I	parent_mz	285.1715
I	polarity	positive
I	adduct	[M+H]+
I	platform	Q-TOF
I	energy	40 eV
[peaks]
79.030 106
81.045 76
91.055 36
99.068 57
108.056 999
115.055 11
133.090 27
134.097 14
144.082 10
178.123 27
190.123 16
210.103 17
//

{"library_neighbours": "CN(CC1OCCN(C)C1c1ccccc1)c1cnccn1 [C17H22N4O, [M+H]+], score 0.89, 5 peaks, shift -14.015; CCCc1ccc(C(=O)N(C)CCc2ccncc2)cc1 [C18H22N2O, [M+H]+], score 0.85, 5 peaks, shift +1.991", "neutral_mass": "284.1637", "formula": "C16H20N4O", "groups": "tertiary amine, benzene ring, morpholine", "smiles": "CN1CCOC(CNc2cnccn2)C1c1ccccc1"}
